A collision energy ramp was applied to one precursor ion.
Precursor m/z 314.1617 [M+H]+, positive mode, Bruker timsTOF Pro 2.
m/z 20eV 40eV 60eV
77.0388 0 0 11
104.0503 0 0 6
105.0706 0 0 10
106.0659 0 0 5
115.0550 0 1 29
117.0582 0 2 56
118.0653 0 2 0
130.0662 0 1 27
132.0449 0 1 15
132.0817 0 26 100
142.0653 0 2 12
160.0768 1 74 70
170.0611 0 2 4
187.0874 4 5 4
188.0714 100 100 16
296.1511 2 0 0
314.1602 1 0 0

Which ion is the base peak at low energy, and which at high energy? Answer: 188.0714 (C11H10NO2+) and 132.0817 (C9H10N+), respectively.
Q: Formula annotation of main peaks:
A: 188.0714 C11H10NO2+, 160.0768 C10H10NO+, 142.0653 C10H8N+, 132.0817 C9H10N+, 132.0449 C8H6NO+, 130.0662 C9H8N+, 117.0582 C8H7N+, 115.0550 C9H7+
Q: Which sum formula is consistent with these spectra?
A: C16H19N5O2
Q: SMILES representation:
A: O=C1CCCN1c1ccccc1C(=O)NC(C)c1nnc(C)[nH]1
